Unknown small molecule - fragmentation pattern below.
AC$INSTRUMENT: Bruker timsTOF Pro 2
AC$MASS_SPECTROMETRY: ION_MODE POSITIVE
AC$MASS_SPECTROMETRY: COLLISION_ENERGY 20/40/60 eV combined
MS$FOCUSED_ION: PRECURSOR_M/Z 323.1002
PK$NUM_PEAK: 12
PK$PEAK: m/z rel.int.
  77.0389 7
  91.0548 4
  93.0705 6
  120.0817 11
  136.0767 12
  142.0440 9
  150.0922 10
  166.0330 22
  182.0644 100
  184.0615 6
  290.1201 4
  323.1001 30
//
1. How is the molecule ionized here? [M+H]+
2. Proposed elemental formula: C14H18N4OS2
3. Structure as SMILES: COc1c(C)cnc(CSc2nnc(NC3CC3)s2)c1C
4. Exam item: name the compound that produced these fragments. N-cyclopropyl-5-{[(4-methoxy-3,5-dimethylpyridin-2-yl)methyl]sulfanyl}-1,3,4-thiadiazol-2-amine
